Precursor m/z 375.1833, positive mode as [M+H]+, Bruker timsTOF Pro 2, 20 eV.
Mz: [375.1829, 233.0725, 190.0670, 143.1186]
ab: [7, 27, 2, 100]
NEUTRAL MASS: 374.1754
FORMULA: C19H23FN4O3
FRAGMENTS: 233.0725 C12H10FN2O2+; 143.1186 C7H15N2O+
SMILES: O=C(NCCc1coc(-c2ccc(F)cc2)n1)N1CCN2CCOCC2C1
